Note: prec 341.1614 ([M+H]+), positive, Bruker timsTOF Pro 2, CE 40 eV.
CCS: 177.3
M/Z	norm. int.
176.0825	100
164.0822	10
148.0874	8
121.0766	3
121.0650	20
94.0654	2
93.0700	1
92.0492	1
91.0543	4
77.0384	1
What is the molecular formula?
C18H20N4O3
RDB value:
11
Contained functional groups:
amide; methoxy; benzene ring; pyrazole; pyrimidine
Chemical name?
N-({5,7-dimethyl-2-oxo-1H,2H-pyrazolo[1,5-a]pyrimidin-6-yl}methyl)-2-(2-methoxyphenyl)acetamide
Connectivity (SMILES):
COc1ccccc1CC(=O)NCc1c(C)nc2cc(=O)[nH]n2c1C
